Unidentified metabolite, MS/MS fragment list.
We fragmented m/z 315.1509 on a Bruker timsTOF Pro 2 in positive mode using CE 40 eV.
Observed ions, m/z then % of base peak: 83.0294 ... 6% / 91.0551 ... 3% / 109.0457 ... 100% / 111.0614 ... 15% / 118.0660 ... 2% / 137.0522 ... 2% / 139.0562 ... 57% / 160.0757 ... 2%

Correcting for [M+H]+, the parent compound comes out at 315.1509 - 1.0073 = 314.1436 Da.
Of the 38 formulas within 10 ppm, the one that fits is C18H19FN2O2 (+1.8 ppm, RDBE 10).
Peak-by-peak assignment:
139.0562 C8H8FO+, loss of C10H12N2O
111.0614 C7H8F+, loss of C11H12N2O2
109.0457 C7H6F+, loss of C11H14N2O2; fluorobenzyl
83.0294 C5H4F+, loss of C13H16N2O2
Annotation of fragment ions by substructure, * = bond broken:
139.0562 *Cc1cc(F)ccc1OC
111.0614 *Cc1cc(F)ccc1*
109.0457 *Cc1cc(F)ccc1*
In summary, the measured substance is COc1ccc(F)cc1CNCC1CC(=O)Nc2ccccc21, of composition C18H19FN2O2.
